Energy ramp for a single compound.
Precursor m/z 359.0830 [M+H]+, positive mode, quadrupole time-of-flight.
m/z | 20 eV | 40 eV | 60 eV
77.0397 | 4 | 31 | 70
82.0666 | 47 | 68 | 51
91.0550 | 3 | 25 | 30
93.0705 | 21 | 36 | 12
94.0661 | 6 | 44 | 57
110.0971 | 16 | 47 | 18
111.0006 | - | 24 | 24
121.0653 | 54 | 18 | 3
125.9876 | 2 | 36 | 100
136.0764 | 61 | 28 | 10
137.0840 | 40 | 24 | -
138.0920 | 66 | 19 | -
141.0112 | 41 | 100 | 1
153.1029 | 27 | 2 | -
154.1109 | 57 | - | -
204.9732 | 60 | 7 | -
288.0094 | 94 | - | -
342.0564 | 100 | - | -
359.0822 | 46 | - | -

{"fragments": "342.0564 C15H17ClNO4S+, 288.0094 C11H11ClNO4S+, 204.9732 C7H6ClO3S+, 154.1109 C8H14N2O+, 153.1029 C8H13N2O+, 141.0112 C5H5N2OS+, 138.0920 C8H12NO+, 136.0764 C8H10NO+", "formula": "C15H19ClN2O4S", "smiles": "COc1ccc(Cl)c(S(=O)(=O)NC2CCC(=O)NC2C2CC2)c1"}
